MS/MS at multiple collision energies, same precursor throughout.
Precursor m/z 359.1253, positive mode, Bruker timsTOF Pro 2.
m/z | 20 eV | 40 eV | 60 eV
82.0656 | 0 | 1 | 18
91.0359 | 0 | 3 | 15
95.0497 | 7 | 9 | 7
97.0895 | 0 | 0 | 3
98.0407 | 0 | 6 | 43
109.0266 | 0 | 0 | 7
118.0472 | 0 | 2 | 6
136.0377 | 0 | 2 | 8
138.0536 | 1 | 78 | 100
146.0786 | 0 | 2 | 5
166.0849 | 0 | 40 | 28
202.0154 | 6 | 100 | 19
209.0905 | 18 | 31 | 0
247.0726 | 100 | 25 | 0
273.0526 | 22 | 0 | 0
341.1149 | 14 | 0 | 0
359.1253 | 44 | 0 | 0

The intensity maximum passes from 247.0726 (C7H14F3N2O2S+) at low energy to 138.0536 (C5H7F3N+) at high energy.
{"adduct": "[M+H]+", "fragments": "341.1149 C13H20F3N2O3S+, 273.0526 C8H12F3N2O3S+, 247.0726 C7H14F3N2O2S+, 202.0154 C5H7F3NO2S+, 166.0849 C7H11F3N+, 138.0536 C5H7F3N+, 91.0359 C4H5F2+, 82.0656 C5H8N+", "formula": "C13H21F3N2O4S", "name": "(3S,4S)-1-(2-cyclobutyl-2-hydroxyacetyl)-N,N-dimethyl-4-(trifluoromethyl)pyrrolidine-3-sulfonamide", "smiles": "CN(C)S(=O)(=O)C1CN(C(=O)C(O)C2CCC2)CC1C(F)(F)F"}
